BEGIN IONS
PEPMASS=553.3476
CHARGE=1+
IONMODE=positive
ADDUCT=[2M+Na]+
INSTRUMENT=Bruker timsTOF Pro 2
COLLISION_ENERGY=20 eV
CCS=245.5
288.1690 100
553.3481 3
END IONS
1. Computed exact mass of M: 265.1790
2. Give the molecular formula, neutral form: C14H23N3O2
3. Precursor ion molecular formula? C28H46N6NaO4+
4. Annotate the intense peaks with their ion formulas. 288.1690 C14H23N3NaO2+
5. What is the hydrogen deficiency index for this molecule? 5
